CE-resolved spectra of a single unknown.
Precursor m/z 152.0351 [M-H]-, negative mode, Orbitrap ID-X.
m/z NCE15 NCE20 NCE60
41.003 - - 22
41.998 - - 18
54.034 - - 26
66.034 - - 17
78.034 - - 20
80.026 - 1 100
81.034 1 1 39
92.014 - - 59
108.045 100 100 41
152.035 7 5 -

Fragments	108.045 C6H6NO-; 92.014 C5H2NO-; 78.034 C5H4N-; 66.034 C4H4N-; 41.998 CNO-
Formula	C7H7NO3
Smiles	Cn1c(C(=O)O)cccc1=O
